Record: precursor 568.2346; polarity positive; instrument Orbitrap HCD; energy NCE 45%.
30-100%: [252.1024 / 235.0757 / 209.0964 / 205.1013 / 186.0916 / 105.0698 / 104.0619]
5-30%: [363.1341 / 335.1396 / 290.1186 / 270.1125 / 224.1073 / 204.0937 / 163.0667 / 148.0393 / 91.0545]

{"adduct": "[M+H]+", "candidate_formulas": "C25H42ClNO9S (+0.8 ppm), C30H32F3N5OS (-1.1 ppm), C32H30FN5O4 (-1.5 ppm), C20H41F3N5O4PS2 (-2.9 ppm); 212 CHNOPSFCl formulas within 5 ppm", "formula": "C32H30FN5O4", "diagnostic_ions": "91.0545 = benzyl/tropylium", "name": "Mezigdomide", "smiles": "N#Cc1ccc(N2CCN(Cc3ccc(COc4cccc5c4CN(C4CCC(=O)NC4=O)C5=O)cc3)CC2)c(F)c1"}
